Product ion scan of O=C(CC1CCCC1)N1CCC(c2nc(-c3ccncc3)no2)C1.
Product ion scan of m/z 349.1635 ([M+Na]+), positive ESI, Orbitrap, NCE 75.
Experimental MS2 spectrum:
- above 30% of base peak: 130.065 162.102
- 5-30%: 133.076 42.034 67.054 68.049 94.065 53.038 54.034 349.165 95.049
